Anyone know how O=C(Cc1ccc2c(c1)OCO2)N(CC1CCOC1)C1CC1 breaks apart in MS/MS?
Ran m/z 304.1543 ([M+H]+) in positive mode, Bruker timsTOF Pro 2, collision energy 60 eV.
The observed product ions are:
77.0390:34[C6H5+] 79.0545:9[C6H7+] 105.0339:16[C7H5O+] 135.0444:100[C8H7O2+]
Collision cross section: 170.5
